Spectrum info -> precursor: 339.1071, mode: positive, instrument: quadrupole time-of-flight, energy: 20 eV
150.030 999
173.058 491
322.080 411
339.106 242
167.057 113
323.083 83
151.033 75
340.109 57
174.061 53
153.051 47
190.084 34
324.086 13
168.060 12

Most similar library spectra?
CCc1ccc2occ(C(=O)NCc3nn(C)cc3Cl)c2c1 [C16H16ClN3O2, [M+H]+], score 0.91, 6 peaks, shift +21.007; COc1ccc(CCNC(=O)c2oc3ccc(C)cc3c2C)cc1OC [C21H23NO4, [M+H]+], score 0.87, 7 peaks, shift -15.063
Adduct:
[M+H]+
Candidate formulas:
C11H23N4O2PS2 (-0.5 ppm), C15H13F3N4O2 (+2.3 ppm), C18H20F2S2 (+7.0 ppm), C8H18F3N4O5P (+9.3 ppm); 87 CHNOPSFCl formulas within 10 ppm
State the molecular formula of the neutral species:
C15H13F3N4O2
Resolved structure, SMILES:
CC(NC(=O)c1nccnc1C(N)=O)c1ccccc1C(F)(F)F
